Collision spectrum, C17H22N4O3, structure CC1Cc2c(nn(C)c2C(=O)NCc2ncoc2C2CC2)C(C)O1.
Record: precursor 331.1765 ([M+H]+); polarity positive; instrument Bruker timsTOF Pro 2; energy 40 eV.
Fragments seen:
67.0544:14 86.0601:16 94.0651:24 95.0493:15 122.0601:42 149.0713:100 153.1025:9 193.0972:15
Ion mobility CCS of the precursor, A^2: 185.5
